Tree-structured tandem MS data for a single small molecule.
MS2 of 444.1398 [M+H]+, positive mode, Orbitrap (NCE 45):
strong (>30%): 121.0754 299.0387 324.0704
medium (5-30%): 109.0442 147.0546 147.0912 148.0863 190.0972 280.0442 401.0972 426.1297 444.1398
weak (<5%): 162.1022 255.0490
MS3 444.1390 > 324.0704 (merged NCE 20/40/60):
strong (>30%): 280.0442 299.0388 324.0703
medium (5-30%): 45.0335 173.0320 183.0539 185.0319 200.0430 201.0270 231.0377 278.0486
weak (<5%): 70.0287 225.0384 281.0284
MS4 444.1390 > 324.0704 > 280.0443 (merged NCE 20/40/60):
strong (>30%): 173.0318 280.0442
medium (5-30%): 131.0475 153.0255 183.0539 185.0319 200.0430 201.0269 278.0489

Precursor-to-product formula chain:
C20H17F3N7O2+ -(C7H8N2)-> C13H9F3N5O2+ -(C2H4O)-> C11H5F3N5O+
Formula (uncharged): C20H16F3N7O2
Identify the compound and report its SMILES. O=C(c1nc2nc(-c3ccco3)cc(C(F)(F)F)n2n1)N1CCN(c2ccccn2)CC1
What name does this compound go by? 1-[5-(FURAN-2-YL)-7-(TRIFLUOROMETHYL)-[1,2,4]TRIAZOLO[1,5-A]PYRIMIDINE-2-CARBONYL]-4-(PYRIDIN-2-YL)PIPERAZINE
